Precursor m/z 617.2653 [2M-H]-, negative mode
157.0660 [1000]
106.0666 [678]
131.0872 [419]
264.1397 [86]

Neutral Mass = 309.1365
Formula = C19H19NO3
Smiles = C1(c2cccc(CC(=O)Nc3cccc(CC(=O)O)c3)c2)CC1
Name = 2-{3-[2-(3-cyclopropylphenyl)acetamido]phenyl}acetic acid
Instrument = Bruker timsTOF Pro 2
Collision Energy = 60 eV
Ccs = 238.8
